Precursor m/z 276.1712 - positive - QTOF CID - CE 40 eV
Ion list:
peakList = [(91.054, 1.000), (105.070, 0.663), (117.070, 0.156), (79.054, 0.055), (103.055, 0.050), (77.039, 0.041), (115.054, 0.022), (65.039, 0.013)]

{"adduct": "[M+H]+", "diagnostic_ions": "91.054 = benzyl/tropylium, 77.039 = phenyl", "formula": "C15H21N3O2", "rdbe": "7", "smiles": "c1cccc(C(CCO)N(C)Cc2noc(CC)n2)c1"}
